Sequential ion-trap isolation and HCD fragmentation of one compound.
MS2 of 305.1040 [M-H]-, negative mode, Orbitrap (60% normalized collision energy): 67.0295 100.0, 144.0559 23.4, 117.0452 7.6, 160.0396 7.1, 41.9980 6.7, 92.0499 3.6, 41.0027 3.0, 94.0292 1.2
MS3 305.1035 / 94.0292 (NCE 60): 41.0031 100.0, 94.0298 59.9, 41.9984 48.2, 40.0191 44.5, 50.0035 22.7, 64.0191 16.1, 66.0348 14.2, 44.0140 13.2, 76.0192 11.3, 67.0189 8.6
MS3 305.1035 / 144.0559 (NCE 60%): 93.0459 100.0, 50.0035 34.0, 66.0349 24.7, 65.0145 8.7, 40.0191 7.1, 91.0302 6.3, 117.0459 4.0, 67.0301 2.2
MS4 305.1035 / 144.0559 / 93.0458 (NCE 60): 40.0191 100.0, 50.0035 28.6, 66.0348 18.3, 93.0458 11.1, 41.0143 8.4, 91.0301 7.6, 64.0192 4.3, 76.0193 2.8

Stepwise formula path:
C17H13N4O2-, minus C9H7NO2 gives C8H6N3-, minus C3HN gives C5H5N2-
formula: C17H14N4O2
smiles: CC(=O)c1cccc(NC(=O)c2ccc(-n3cccn3)nc2)c1
